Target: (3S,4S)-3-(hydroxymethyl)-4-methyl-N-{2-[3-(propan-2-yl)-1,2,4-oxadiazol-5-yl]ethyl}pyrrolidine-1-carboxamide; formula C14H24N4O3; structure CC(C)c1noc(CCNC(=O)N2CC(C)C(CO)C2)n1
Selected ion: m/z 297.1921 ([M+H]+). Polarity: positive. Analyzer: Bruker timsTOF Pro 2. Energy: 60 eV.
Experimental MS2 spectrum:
high, 30-100%:
77.0386; 79.0546; 81.0702; 82.0287
mid, 5-30%:
67.0547; 69.0702; 70.0293; 80.0492; 81.0571; 95.0482; 96.0811; 98.0977
